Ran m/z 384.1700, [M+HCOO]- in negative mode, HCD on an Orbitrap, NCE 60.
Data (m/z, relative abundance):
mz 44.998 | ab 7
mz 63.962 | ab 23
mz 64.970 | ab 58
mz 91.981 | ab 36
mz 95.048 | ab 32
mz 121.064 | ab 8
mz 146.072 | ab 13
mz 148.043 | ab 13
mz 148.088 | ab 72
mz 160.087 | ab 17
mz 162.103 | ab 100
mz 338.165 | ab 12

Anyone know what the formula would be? C15H25N5O2S
Output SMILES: Cc1nc(C2CN(S(=O)(=O)N3CCCCC3)CC2C2CC2)n[nH]1
